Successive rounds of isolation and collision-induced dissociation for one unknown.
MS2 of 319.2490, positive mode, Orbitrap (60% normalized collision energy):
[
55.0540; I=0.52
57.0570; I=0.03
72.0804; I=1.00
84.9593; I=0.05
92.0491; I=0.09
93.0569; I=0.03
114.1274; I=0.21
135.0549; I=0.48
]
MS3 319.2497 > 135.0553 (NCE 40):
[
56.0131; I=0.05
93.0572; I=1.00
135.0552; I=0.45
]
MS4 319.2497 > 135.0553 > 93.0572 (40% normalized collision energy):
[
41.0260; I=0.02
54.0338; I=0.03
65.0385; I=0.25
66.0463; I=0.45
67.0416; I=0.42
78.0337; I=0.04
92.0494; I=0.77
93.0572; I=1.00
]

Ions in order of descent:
C18H31N4O+ -(C11H24N2)-> C7H7N2O+ -(CNO)-> C6H7N+
- Precursor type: [M+H]+
- Chemical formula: C18H30N4O
- Proposed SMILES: CC1CC(C)CN(C(C)(C)CNC(=O)NCc2cccnc2)C1
